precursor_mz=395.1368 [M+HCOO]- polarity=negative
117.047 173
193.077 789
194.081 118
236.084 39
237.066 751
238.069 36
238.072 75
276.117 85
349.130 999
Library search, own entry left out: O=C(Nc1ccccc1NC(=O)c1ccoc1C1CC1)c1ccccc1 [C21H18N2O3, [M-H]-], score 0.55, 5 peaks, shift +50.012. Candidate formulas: C19H18N4O3 (+2.0 ppm), C8H21ClF2N8O3 (-2.1 ppm), C15H26O7S (-3.8 ppm), C11H22N6O5S (+3.9 ppm), C13H20F2N4O5 (-4.5 ppm); 74 CHNOPSFCl formulas within 10 ppm. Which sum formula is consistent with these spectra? C19H18N4O3. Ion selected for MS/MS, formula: C20H19N4O5-. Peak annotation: 349.130 C19H17N4O3-; 236.084 C14H10N3O-; 193.077 C13H9N2-; 117.047 C7H5N2-. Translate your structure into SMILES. c12ccccc1n(-c1ccc(C(=O)N3CCOCC3C(N)=O)cc1)cn2. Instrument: Bruker timsTOF Pro 2. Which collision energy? 20/40/60 eV combined. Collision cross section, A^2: 190.5.
